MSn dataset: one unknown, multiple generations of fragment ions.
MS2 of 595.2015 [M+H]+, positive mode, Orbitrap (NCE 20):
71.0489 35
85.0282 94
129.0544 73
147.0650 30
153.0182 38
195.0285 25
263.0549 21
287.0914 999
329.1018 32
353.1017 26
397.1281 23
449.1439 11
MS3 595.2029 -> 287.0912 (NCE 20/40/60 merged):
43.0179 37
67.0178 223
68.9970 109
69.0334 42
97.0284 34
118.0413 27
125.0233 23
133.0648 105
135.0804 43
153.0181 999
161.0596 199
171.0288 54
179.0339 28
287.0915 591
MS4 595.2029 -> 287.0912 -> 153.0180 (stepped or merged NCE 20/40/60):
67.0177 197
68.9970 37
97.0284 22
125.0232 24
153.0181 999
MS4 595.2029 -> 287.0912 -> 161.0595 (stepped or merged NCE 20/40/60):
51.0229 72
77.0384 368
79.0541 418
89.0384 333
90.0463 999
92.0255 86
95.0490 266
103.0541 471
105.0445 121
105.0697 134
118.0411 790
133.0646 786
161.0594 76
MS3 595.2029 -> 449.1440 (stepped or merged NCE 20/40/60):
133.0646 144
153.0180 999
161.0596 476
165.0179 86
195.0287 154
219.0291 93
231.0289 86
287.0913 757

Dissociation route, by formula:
C28H35O14+ -(C12H20O9)-> C16H15O5+ -(C9H10O)-> C7H5O4+
C28H35O14+ -(C12H20O9)-> C16H15O5+ -(C6H6O3)-> C10H9O2+
C28H35O14+ -(C6H10O4)-> C22H25O10+
Formula: C28H34O14
Name: Poncirin
Smiles: COc1ccc(C2CC(=O)c3c(O)cc(OC4OC(CO)C(O)C(O)C4OC4OC(C)C(O)C(O)C4O)cc3O2)cc1
Main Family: Rutaceae
